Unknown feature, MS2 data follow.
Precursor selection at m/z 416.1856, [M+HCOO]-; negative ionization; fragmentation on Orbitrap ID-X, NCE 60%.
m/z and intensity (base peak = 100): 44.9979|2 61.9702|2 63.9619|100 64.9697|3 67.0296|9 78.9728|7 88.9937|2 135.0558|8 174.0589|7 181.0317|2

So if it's [M+HCOO]-, the molecule itself is 416.1856 - 44.9982 = 371.1874 Da.
Taking C17H29N3O4S from the 30 candidates at 5 ppm (-1.3 ppm error, RDBE 5).
Formulas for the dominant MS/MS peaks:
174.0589 C7H12NO2S-, loss of C11H18N2O4
135.0558 C7H7N2O-, loss of C11H23NO5S
78.9728 HNO2S-, loss of C18H29N2O4
67.0296 C3H3N2-, loss of C15H27NO6S
63.9619 O2S-, loss of C18H30N3O4
Putative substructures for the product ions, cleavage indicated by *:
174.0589 *NS(=O)(=O)CC1(*)CCCCC1
135.0558 *C(O)CC(*)Cn1cccn1
78.9728 *NS(*)(=O)=O
67.0296 *n1cccn1
Record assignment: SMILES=COC1(CS(=O)(=O)NC2CC(Cn3cccn3)CC2O)CCCCC1; formula=C17H29N3O4S
